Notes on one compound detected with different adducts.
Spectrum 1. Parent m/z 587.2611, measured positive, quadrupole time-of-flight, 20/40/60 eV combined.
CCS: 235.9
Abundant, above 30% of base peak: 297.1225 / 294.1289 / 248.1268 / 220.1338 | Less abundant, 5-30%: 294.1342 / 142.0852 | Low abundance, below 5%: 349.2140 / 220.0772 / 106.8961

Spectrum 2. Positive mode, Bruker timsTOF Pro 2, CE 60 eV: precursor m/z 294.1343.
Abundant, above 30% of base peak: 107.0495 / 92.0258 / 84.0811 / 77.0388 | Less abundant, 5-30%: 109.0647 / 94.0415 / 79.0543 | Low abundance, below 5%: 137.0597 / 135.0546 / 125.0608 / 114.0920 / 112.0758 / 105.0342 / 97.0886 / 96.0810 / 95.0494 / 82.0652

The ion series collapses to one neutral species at 293.1269 from 587.2611 as [2M+H]+, 293.1270 from 294.1343 as [M+H]+.
What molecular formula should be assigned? C15H19NO5
Peak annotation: from the [2M+H]+ precursor, 294.1342 C15H20NO5+; 248.1268 C14H18NO3+; 220.1338 C13H18NO2+; 142.0852 C7H12NO2+
Proposed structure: COc1cccc(OCC(=O)N2CCCC2(C)C(=O)O)c1
